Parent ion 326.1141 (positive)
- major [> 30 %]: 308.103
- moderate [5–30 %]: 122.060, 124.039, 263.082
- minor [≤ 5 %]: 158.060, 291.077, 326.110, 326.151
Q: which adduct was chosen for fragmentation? [M+H]+
Formulas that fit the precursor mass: C17H15N3O4 (+1.7 ppm), C18H11N7 (-2.4 ppm), C15H20NO5P (-3.3 ppm); 27 CHNOPSFCl formulas within 5 ppm
Formula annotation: C17H15N3O4
Top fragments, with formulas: 308.103 C17H14N3O3+; 291.077 C17H11N2O3+; 263.082 C16H11N2O2+; 122.060 C7H8NO+
Neutral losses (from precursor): H2O (water) to 308.103
Putative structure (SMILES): NC(=O)CN1C(=O)C(O)(CC(=O)c2ccccn2)c2ccccc21
Instrument: Orbitrap ID-X
Energy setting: NCE 15%
